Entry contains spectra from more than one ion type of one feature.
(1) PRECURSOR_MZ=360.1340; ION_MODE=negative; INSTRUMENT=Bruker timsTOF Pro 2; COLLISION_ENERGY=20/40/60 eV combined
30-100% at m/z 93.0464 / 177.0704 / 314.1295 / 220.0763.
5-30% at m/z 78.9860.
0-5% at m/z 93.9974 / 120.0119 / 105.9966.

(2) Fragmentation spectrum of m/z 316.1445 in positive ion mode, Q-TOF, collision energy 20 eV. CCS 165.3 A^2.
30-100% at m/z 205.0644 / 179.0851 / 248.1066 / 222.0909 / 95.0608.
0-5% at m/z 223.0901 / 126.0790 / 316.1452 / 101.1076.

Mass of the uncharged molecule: 315.1358 from 360.1340 as [M+HCOO]-, 315.1372 from 316.1445 as [M+H]+.
Q: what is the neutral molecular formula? C12H21N5O3S. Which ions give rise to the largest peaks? from the [M+HCOO]- precursor, 314.1295 C12H20N5O3S-; 220.0763 C7H14N3O3S-; 177.0704 C6H13N2O2S-; 93.0464 C5H5N2-; 78.9860 CH3O2S-. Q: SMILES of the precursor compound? O=S(C)(=O)N1CCCN(C(=O)NC(C)c2cn[nH]c2)CC1. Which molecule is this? 4-methanesulfonyl-N-[1-(1H-pyrazol-4-yl)ethyl]-1,4-diazepane-1-carboxamide.
